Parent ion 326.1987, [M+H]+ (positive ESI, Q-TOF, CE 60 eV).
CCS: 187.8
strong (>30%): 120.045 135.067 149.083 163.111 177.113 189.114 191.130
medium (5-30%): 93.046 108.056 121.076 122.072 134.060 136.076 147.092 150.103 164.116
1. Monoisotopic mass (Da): 325.1903
2. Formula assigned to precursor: C18H24N5O+
3. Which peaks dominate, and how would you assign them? 191.130 C10H15N4+; 189.114 C10H13N4+; 177.113 C9H13N4+; 149.083 C7H9N4+; 135.067 C6H7N4+; 121.076 C7H9N2+; 120.045 C7H6NO+; 108.056 C5H6N3+
4. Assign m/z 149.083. C7H9N4+
5. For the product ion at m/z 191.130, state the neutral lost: C8H9NO
6. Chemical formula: C18H23N5O
7. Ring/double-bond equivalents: 10
8. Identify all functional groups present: phenol, aniline nitrogen, benzene ring, piperazine, pyrrolidine, pyrimidine
9. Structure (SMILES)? Oc1ccc(N2CCN(c3cc(N4CCCC4)ncn3)CC2)cc1
